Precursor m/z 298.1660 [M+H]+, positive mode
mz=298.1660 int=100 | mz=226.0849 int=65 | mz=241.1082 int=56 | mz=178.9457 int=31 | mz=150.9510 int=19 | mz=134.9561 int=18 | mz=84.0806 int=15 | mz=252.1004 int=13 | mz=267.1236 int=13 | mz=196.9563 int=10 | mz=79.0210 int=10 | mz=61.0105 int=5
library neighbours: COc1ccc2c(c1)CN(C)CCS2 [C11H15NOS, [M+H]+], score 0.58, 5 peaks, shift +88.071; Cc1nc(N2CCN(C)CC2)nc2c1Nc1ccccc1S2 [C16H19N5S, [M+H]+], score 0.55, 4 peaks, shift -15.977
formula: C16H19N5O
neutral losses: CH5N (methylamine) to 267.1236
rdbe: 10
smiles: CN1CCN(c2cc3c(nn2)Oc2ccccc2N3C)CC1
name: Pipofezine
instrument: Orbitrap ID-X
collision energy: NCE 20/45/60 merged
